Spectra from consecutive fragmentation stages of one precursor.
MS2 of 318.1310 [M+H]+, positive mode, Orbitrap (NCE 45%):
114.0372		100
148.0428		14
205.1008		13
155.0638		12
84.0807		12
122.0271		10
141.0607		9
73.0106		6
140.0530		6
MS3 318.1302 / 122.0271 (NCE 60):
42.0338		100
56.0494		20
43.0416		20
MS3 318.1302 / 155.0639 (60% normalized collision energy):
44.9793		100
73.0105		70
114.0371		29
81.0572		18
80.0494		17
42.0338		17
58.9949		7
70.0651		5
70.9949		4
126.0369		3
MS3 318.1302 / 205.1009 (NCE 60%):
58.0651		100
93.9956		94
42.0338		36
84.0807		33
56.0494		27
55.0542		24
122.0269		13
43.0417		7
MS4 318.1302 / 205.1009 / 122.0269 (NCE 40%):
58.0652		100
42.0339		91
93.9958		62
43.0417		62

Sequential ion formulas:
C13H24N3O2S2+, minus C10H16N2S gives C3H8NO2S+
C13H24N3O2S2+, minus C6H13NO2S gives C7H11N2S+
C13H24N3O2S2+, minus C5H7NS gives C8H17N2O2S+, minus C5H9N gives C3H8NO2S+
Q: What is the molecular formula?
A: C13H23N3O2S2
Q: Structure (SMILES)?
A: Cc1nc(C)c(C(C)N(C)S(=O)(=O)N2CCCCC2)s1
